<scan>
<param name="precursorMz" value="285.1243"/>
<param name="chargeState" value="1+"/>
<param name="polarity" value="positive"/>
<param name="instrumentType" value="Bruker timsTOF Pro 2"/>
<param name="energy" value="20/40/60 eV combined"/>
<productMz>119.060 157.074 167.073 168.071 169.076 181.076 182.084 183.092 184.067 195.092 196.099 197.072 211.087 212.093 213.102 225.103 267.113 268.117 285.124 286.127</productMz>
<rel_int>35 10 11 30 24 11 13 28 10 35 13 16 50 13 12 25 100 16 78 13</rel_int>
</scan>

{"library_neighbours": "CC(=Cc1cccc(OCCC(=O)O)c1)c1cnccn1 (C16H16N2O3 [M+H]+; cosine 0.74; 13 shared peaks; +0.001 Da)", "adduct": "[M+H]+", "candidate_formulas": "C10H22Cl2N4O (-0.2 ppm), C16H16N2O3 (+3.3 ppm), C8H20N4O5S (+5.6 ppm), C8H21ClN6OS (-5.6 ppm); 31 CHNOPSFCl formulas within 10 ppm", "formula": "C16H16N2O3", "precursor_ion": "C16H17N2O3+", "smiles": "C(=O)(O)CCOc1ccc(C=C(C)c2cnccn2)cc1"}
